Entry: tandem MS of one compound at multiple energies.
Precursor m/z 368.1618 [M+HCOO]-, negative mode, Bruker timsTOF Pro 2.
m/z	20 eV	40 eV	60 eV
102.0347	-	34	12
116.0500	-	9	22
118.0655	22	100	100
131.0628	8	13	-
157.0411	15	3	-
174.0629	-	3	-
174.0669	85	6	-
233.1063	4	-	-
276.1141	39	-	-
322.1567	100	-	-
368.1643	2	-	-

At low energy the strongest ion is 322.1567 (C19H20N3O2-), but at high energy 118.0655 (C8H8N-) outgrows it.
FRAGMENTS	322.1567 C19H20N3O2-, 276.1141 C17H14N3O-, 174.0669 C9H8N3O-, 157.0411 C9H5N2O-, 131.0628 C8H7N2-, 118.0655 C8H8N-, 116.0500 C8H6N-, 102.0347 C7H4N-
FORMULA	C19H21N3O2
SMILES	CCOC(CNC(=O)NCc1cccc(C#N)c1)c1ccccc1
